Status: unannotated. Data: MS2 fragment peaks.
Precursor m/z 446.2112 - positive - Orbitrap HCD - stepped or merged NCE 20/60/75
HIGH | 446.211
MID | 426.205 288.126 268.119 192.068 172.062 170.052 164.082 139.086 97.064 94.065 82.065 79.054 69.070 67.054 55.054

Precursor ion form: [M+H]+
Candidate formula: C21H25F2N7O2
Structure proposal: Nc1cc(C(F)F)c(-c2nc(N3C4CCC3COC4)nc(N3C4CCC3COC4)n2)cn1
